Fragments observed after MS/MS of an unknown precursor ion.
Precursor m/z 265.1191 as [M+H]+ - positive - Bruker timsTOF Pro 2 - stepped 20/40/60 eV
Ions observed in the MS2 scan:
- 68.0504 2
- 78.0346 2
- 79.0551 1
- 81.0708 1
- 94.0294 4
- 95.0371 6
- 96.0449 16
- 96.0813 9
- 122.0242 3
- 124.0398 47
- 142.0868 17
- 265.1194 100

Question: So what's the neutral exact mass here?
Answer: 264.1110
Question: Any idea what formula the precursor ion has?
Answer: C13H17N2O4+
Question: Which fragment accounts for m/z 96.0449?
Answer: C5H6NO+
Question: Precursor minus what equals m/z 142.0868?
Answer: C6H5NO2
Question: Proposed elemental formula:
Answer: C13H16N2O4
Question: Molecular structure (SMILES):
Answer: CC1CC(C(=O)O)CCN1C(=O)c1cncc(O)c1
Question: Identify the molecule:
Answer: rac-(2R,4R)-1-(5-hydroxypyridine-3-carbonyl)-2-methylpiperidine-4-carboxylic acid
